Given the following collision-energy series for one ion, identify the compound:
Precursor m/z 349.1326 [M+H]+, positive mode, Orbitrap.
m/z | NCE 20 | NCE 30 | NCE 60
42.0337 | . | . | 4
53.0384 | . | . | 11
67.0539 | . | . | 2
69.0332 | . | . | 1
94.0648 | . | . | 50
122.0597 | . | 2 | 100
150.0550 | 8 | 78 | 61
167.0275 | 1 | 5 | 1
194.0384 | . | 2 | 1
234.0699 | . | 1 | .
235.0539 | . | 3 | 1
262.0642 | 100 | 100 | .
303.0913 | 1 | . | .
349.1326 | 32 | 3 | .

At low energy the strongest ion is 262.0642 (C12H12N3O2S+), but at high energy 122.0597 (C7H8NO+) outgrows it.
Q: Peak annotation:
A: 262.0642 C12H12N3O2S+, 150.0550 C8H8NO2+, 122.0597 C7H8NO+, 94.0648 C6H8N+, 53.0384 C4H5+
Q: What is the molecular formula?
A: C16H20N4O3S
Q: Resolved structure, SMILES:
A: Cc1nc(C2CC2)oc1C(=O)Nc1nc(CN2CCOCC2)cs1
